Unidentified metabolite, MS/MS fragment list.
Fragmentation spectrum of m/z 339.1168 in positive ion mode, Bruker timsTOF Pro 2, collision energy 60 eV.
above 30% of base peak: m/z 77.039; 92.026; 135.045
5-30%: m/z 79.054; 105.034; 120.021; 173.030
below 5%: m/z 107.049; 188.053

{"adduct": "[M+H]+", "formula": "C19H18N2O2S", "smiles": "COc1ccccc1C(=O)N1CCCC1c1nc2ccccc2s1"}
